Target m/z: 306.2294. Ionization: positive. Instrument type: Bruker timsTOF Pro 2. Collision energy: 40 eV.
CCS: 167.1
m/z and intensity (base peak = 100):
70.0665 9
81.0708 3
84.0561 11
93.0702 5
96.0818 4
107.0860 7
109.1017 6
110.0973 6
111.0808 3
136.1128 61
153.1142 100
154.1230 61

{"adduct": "[M+H]+", "formula": "C16H27N5O", "smiles": "CC(CC(=O)Nc1ccn(C2CCNC2)n1)C1CCNCC1"}
